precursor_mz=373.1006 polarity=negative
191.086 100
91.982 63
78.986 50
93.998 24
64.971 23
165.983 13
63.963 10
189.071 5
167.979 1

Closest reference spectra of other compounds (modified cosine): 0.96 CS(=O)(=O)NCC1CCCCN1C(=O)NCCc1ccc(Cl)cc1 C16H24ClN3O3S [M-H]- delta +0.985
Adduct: [M-H]-
Exact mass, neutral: 374.1067
Suggest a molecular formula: C16H23ClN2O4S
Assigned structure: COc1ccc(Cl)cc1CC(=O)N1CCCCC1CNS(C)(=O)=O
Record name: N-({1-[2-(5-chloro-2-methoxyphenyl)acetyl]piperidin-2-yl}methyl)methanesulfonamide
MS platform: Bruker timsTOF Pro 2
Energy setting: 60 eV
CCS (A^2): 183.6
